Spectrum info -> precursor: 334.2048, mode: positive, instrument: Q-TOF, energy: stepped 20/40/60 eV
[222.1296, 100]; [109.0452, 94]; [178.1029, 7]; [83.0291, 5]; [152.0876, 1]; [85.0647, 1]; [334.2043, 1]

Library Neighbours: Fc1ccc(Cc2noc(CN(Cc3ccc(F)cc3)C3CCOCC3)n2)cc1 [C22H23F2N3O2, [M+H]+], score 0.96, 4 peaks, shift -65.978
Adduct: [M+H]+
Candidate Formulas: C15H29FN3O2P (-1.9 ppm), C17H24FN5O (+3.1 ppm), C17H27N5S (-3.6 ppm), C11H26F3N5O3 (-3.8 ppm), C18H33Cl2N (-4.4 ppm); 17 CHNOPSFCl formulas within 10 ppm
Formula: C17H24FN5O
Precursor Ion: C17H25FN5O+
Fragments: 222.1296 C13H17FNO+; 178.1029 C11H13FN+; 109.0452 C7H6F+
Diagnostic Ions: 109.0452 = fluorobenzyl
Smiles: CC(C)n1nnnc1CN(Cc1cccc(F)c1)CC1CCCO1
